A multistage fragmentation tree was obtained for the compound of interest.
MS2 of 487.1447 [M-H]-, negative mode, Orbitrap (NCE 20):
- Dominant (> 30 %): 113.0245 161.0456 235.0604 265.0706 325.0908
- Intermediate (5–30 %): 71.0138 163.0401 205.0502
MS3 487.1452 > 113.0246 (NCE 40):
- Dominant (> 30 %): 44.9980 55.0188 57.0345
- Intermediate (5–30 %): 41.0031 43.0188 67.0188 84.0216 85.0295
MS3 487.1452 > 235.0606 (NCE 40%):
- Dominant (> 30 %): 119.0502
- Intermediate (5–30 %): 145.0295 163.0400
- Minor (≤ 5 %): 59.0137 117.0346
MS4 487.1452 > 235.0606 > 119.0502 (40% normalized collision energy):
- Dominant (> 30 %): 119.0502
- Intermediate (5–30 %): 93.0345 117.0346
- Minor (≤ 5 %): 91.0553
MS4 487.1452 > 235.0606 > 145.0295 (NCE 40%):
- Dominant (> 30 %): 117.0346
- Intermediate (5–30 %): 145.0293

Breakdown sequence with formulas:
C21H27O13- -(C16H22O10)-> C5H5O3-
C21H27O13- -(C9H16O8)-> C12H11O5- -(C4H4O4)-> C8H7O-
C21H27O13- -(C9H16O8)-> C12H11O5- -(C3H6O3)-> C9H5O2-
- Identify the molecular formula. C21H28O13
- Chemical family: Hydroxycinnamic acids and derivatives
- Identify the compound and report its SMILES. O=C(C=Cc1ccc(O)cc1)OCC1OC(O)C(OC2OC(CO)C(O)C(O)C2O)C(O)C1O
